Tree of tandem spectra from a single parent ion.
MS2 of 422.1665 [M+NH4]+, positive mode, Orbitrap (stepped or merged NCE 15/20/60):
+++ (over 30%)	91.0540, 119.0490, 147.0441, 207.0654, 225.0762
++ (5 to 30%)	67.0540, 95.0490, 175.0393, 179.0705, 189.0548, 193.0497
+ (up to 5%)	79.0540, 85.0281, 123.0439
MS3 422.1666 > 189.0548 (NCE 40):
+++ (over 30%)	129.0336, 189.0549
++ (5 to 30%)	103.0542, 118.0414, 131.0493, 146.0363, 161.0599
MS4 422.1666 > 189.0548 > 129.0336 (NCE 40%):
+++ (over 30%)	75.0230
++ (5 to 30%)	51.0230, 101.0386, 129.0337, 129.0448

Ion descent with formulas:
C17H28NO11+ -(C6H19NO8)-> C11H9O3+ -(C2H4O2)-> C9H5O+
{"formula": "C17H24O11", "smiles": "COC(=O)C1=COC(OC2OC(CO)C(O)C(O)C2O)C2C1C=CC2(O)CO", "name": "Gardenoside"}
